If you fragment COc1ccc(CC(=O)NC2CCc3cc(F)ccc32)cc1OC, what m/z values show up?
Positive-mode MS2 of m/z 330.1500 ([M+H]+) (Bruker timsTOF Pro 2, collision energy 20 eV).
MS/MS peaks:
# big peaks [above 30% of base peak]
151.076 [C9H11O2+],135.061 [C9H8F+],196.097 [C10H14NO3+]
# small peaks [below 5%]
179.073,115.053 [C9H7+],179.069 [C10H11O3+]
Ion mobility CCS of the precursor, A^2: 266.3
